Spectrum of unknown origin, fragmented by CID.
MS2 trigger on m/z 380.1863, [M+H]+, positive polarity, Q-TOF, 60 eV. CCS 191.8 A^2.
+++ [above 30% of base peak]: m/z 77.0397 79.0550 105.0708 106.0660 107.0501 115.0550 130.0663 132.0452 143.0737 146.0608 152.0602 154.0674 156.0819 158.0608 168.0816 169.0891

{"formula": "C23H25NO4", "smiles": "O=C(Nc1cccc(COCCc2ccccc2)c1)C1CC2(C1)CC2C(=O)O"}
